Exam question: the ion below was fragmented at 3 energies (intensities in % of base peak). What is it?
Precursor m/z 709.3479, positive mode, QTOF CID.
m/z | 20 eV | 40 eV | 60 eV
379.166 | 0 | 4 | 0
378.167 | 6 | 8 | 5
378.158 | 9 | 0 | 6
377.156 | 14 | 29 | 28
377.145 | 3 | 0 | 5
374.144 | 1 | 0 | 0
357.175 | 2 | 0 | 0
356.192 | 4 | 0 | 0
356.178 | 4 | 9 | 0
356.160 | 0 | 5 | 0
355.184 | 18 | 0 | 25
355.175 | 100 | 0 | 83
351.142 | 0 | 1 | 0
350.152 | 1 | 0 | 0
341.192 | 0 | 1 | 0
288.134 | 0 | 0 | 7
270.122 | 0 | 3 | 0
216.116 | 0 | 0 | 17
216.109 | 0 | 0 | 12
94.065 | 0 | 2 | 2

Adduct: [2M+H]+
Fragments: 355.175 C19H23N4O3+
Formula: C19H22N4O3
Smiles: CC1(c2nc(-c3cccc(CN4CCCC4=O)c3)no2)CCC(=O)NC1
